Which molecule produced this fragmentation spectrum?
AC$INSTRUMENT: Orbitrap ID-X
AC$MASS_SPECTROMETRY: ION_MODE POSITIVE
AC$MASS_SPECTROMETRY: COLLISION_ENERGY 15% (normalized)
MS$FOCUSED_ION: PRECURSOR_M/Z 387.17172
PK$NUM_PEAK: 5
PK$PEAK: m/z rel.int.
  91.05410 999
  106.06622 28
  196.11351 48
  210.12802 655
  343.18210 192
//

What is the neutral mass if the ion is [M+H]+? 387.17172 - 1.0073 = 386.1644 Da.
Taking C21H23FN2O4 from the 48 candidates at 5 ppm (+0.7 ppm error, RDBE 11).
Main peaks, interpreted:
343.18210 C20H24FN2O2+, loss of carbon dioxide (CO2)
210.12802 C15H16N+, loss of C6H8FNO4
196.11351 C11H15FNO+, loss of C10H9NO3
91.05410 C7H7+, loss of C14H17FN2O4; benzyl/tropylium
Assigned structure CC(NC(=O)C(Cc1ccccc1)NC(=O)OCc1ccccc1)C(=O)CF; molecular formula C21H23FN2O4.
